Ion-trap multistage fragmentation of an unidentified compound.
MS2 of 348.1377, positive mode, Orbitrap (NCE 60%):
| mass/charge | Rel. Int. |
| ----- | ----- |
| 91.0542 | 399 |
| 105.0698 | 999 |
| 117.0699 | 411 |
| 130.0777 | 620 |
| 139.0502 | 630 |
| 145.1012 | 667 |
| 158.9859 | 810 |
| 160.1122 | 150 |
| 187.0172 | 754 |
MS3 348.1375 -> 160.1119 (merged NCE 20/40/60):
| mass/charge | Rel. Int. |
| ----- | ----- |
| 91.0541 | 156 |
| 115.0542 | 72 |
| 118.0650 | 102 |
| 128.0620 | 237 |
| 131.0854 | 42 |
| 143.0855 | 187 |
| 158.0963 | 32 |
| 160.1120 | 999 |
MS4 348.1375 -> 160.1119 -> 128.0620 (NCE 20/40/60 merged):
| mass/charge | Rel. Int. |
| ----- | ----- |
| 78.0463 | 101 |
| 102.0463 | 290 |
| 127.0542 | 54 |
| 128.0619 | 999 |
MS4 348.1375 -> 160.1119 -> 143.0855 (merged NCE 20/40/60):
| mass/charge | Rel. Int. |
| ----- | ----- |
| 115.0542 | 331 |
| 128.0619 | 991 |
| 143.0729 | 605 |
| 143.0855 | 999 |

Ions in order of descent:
C17H22N3O3S+ -(C6H8N2O3S)-> C11H14N+ -(CH6N)-> C10H8+
C17H22N3O3S+ -(C6H8N2O3S)-> C11H14N+ -(H3N)-> C11H11+
- Ion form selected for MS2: [M+H]+
- So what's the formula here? C17H21N3O3S
- Annotated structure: Cc1cccc(C2CCCN2S(=O)(=O)c2cnn3c2OCCC3)c1
